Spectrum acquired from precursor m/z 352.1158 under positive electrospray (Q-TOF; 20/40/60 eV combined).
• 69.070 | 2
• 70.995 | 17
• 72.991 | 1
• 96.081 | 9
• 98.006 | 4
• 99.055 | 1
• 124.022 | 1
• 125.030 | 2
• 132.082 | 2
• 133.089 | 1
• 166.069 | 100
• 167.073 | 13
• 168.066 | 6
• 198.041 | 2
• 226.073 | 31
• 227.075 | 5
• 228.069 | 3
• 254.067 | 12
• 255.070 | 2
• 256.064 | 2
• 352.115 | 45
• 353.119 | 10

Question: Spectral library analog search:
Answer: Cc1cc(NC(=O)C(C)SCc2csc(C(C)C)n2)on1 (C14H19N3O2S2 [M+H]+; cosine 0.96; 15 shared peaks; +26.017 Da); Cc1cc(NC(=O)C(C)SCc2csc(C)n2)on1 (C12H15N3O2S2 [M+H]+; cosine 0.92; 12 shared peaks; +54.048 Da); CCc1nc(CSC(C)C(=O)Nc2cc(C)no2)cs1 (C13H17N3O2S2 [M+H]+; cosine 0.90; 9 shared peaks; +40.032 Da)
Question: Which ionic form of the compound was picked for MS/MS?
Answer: [M+H]+
Question: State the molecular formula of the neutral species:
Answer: C16H21N3O2S2
Question: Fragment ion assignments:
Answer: 226.073 C11H16NS2+; 166.069 C9H12NS+; 70.995 C3H3S+
Question: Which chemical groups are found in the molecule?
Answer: amide; thioether; thiazole
Question: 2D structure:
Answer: Cc1cc(NC(=O)C(C)SCc2csc(C3CCCC3)n2)no1
